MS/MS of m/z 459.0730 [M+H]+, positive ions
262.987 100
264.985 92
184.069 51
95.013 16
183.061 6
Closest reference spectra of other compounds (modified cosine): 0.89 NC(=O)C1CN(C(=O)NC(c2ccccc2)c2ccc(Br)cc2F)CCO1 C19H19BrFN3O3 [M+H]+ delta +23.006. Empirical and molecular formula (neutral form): C22H20BrFN2O3. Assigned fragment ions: 262.987 C13H9BrF+, 184.069 C13H9F+, 183.061 C13H8F+. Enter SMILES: O=C(CCCNC(=O)c1ccco1)NC(c1ccccc1)c1ccc(Br)cc1F. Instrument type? Bruker timsTOF Pro 2. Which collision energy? 40 eV. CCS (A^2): 206.4.
